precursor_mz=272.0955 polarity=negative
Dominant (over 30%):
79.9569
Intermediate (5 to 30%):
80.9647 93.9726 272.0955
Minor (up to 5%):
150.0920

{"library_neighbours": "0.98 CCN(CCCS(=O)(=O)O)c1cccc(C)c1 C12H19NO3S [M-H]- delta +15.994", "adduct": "[M-H]-", "formula": "C12H19NO4S", "precursor_ion": "C12H18NO4S-", "fragments": "93.9726 CH2O3S-; 80.9647 HO3S-; 79.9569 O3S-", "groups": "methoxy, aniline nitrogen, sulfonic acid, benzene ring", "smiles": "CCN(CCCS(=O)(=O)O)c1cccc(OC)c1", "instrument": "Orbitrap ID-X", "collision_energy": "NCE 45"}
